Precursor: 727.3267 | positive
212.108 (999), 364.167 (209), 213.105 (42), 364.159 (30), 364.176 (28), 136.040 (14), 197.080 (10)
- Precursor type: [2M+H]+
- Which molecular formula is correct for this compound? C21H21N3O3
- Which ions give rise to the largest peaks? 364.167 C21H22N3O3+, 212.108 C14H14NO+
- Resolved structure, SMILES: COc1ccc2[nH]cc(C3=CCN(C(=O)c4ccc(C)[nH]c4=O)CC3)c2c1
- MS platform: Bruker timsTOF Pro 2
- Which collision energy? stepped 20/40/60 eV
- Collision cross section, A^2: 254.6
